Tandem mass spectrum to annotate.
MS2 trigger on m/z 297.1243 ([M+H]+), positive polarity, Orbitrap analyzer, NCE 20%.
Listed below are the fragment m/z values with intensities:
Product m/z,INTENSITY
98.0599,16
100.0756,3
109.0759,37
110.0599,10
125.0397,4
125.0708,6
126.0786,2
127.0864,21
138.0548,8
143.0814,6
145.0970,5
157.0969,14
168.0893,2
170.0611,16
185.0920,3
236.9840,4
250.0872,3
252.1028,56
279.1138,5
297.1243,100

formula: C14H17FN2O4
smiles: NC(=O)C1(O)CCN(C(=O)COc2ccccc2F)CC1
